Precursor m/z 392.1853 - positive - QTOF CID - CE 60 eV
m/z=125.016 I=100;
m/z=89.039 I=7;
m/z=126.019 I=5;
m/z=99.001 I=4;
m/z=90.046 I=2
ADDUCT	[M+H]+
CANDIDATE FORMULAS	C19H26ClN5O2 (+1.3 ppm), C11H24F3N7O5 (-2.8 ppm), C10H27F2N9OS2 (+8.2 ppm), C19H25N3O6 (+9.4 ppm); 88 CHNOPSFCl formulas within 10 ppm
FORMULA	C19H26ClN5O2
DIAGNOSTIC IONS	125.016 = chlorobenzyl
GROUPS	amide; benzene ring; morpholine; aryl chloride
SMILES	CC(C)Cn1c(C(=O)NCc2ccc(Cl)cc2)nnc1N1CCOC(C)C1
NAME	N-[(4-chlorophenyl)methyl]-5-(2-methylmorpholin-4-yl)-4-(2-methylpropyl)-4H-1,2,4-triazole-3-carboxamide
